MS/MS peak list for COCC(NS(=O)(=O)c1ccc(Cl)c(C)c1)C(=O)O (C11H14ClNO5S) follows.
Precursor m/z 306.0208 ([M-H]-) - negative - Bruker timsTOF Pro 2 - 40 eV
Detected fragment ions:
No.	m/z	relative abundance
1	230.005	0.190
2	203.989	0.240
3	188.978	0.647
4	187.970	0.073
5	140.027	0.065
6	139.031	0.070
7	125.016	1.000
8	124.008	0.069
CCS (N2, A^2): 164.9
